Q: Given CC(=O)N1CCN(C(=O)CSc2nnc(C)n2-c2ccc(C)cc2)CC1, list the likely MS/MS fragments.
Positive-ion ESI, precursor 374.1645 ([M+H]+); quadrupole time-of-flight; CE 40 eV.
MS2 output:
Intense, >30% | 246.0701
Moderate, 5-30% | 69.0450 218.0752 248.0669
Faint, <5% | 174.1033 204.0596
Collision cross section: 183.6
